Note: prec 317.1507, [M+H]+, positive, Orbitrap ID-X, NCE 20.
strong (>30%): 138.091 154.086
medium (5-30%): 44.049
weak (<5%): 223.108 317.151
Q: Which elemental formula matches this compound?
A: C17H20N2O4
Q: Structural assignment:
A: COc1ccc(NC(=O)NCCOc2ccccc2)c(OC)c1
